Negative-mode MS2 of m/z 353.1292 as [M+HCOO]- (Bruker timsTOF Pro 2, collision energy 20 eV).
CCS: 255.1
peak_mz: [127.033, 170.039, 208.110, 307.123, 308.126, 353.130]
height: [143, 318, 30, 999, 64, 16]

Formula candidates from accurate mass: C14H20N4O2S (+1.0 ppm), C16H21ClN2O2 (+6.0 ppm), C10H16N10S (+9.7 ppm); 34 CHNOPSFCl formulas within 10 ppm. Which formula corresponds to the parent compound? C14H20N4O2S. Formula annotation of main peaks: 307.123 C14H19N4O2S-; 170.039 C6H8N3OS-; 127.033 C5H7N2S-. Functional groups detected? urea; thiazole. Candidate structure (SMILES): CCc1noc(CC)c1CNC(=O)NCc1scnc1C.
